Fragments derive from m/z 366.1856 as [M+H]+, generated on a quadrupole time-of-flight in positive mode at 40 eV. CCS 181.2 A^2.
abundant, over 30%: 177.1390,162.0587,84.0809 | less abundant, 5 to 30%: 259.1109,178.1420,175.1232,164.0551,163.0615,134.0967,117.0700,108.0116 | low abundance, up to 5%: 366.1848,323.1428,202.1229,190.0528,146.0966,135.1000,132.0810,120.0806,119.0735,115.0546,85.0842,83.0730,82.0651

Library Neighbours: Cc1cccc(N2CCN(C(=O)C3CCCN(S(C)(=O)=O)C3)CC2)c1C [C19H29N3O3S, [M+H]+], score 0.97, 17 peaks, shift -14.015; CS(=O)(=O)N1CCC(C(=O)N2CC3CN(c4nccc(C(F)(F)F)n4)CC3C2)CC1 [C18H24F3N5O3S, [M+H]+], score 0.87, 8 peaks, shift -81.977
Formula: C18H27N3O3S
Diagnostic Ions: 84.0809 = tetrahydropyridinium (piperidine type)
Groups: amide, aniline nitrogen, sulfonamide, benzene ring, piperidine, piperazine
Smiles: C1CN(c2ccccc2C)CCN1C(=O)C1CCCN(S(C)(=O)=O)C1
Name: 1-(1-methanesulfonylpiperidine-3-carbonyl)-4-(2-methylphenyl)piperazine
